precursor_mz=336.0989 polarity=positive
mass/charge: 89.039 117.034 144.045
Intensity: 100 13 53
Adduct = [M+H]+
Candidate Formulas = C18H13N3O4 (+3.0 ppm), C12H22N3O2PS2 (+7.5 ppm), C23H13NO2 (-9.0 ppm); 79 CHNOPSFCl formulas within 10 ppm
Formula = C18H13N3O4
Fragments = 144.045 C9H6NO+; 117.034 C8H5O+; 89.039 C7H5+
Smiles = O=C1COc2ccc(NC(=O)c3cc4ccccc4c(=O)[nH]3)cc2N1
Instrument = Bruker timsTOF Pro 2
Collision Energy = 60 eV
Ccs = 183.0
